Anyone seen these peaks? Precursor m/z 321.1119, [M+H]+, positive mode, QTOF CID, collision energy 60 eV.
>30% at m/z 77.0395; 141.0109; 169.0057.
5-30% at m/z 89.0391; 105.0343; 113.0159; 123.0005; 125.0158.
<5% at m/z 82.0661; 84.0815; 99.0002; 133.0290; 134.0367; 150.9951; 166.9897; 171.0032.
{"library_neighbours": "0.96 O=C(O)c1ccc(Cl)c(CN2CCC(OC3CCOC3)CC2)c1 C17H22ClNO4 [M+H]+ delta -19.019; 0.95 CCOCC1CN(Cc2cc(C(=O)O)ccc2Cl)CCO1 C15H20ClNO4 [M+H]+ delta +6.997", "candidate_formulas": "C7H19Cl2FN8O (+1.0 ppm), C15H17ClN4O2 (+1.9 ppm), C10H22FO8P (+3.1 ppm), C8H11F3N10O (-7.2 ppm); 69 CHNOPSFCl formulas within 10 ppm", "formula": "C15H17ClN4O2", "precursor_ion": "C15H18ClN4O2+", "fragments": "169.0057 C8H6ClO2+, 141.0109 C7H6ClO+, 77.0395 C6H5+", "diagnostic_ions": "125.0158 = chlorobenzyl, 105.0343 = benzoyl, 84.0815 = tetrahydropyridinium (piperidine type), 77.0395 = phenyl", "smiles": "O=C(O)c1ccc(Cl)c(CN2CCCC(n3cncn3)C2)c1", "name": "4-chloro-3-{[3-(1H-1,2,4-triazol-1-yl)piperidin-1-yl]methyl}benzoic acid"}
